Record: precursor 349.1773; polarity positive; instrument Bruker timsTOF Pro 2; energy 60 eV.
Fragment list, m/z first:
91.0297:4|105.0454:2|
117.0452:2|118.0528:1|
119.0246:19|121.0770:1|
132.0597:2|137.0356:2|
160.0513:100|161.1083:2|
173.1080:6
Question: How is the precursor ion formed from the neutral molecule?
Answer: [M+H]+
Question: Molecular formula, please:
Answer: C19H20N6O
Question: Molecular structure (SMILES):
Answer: O=C(Nc1ccc2nccn2c1)N1Cc2cccnc2N2CCCC2C1
